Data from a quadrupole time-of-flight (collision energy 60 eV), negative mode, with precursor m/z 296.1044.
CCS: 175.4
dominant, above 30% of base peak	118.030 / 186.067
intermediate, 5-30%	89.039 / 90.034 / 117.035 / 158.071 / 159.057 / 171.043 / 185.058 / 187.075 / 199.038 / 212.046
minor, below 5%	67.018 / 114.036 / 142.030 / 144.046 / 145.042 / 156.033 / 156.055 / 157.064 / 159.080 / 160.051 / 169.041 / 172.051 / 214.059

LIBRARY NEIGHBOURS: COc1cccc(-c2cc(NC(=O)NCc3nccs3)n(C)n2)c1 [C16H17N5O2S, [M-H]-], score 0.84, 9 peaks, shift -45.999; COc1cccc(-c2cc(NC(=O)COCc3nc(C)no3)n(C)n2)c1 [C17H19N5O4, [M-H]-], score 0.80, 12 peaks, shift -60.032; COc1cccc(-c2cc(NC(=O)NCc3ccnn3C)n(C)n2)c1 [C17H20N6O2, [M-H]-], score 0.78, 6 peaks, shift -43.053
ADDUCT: [M-H]-
FORMULA: C16H15N3O3
NAME: N-[3-(3-methoxyphenyl)-1-methyl-1H-pyrazol-5-yl]furan-3-carboxamide
SMILES: COc1cccc(-c2cc(NC(=O)c3ccoc3)n(C)n2)c1
